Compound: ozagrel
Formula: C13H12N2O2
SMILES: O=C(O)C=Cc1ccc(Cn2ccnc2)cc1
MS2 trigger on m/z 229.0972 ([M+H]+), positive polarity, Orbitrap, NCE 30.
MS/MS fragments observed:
| m/z | rel. int. |
|---|---|
| 115.0542 | 9 |
| 133.0652 | 2 |
| 161.0599 | 100 |
